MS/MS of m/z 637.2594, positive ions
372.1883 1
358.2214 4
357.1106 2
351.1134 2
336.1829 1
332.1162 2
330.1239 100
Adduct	[2M+Na]+
Formula	C17H22ClNO2
Instrument	Bruker timsTOF Pro 2
Collision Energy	stepped 20/40/60 eV
Ccs	260.0
